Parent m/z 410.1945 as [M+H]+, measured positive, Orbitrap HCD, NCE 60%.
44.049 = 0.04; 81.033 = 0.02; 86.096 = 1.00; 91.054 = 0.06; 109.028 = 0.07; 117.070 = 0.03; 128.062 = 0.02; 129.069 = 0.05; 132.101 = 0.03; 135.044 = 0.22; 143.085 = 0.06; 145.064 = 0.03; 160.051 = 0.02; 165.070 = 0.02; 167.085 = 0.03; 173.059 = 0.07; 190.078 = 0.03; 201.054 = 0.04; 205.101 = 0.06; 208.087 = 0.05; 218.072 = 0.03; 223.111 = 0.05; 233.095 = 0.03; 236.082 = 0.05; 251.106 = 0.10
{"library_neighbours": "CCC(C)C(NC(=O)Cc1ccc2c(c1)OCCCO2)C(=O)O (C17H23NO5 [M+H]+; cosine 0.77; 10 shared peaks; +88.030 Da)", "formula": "C24H27NO5", "fragments": "251.106 C17H15O2+; 236.082 C16H12O2+; 208.087 C15H12O+; 205.101 C16H13+; 173.059 C11H9O2+; 109.028 C6H5O2+; 91.054 C7H7+; 86.096 C5H12N+", "diagnostic_ions": "91.054 = benzyl/tropylium; 86.096 = leucine/isoleucine immonium", "groups": "carboxylic acid, phenol, secondary amine, benzene ring", "smiles": "Cc1c(Cc2ccccc2)c(=O)oc2c(CNC(CC(C)C)C(=O)O)c(O)ccc12", "name": "EiM07-17296"}
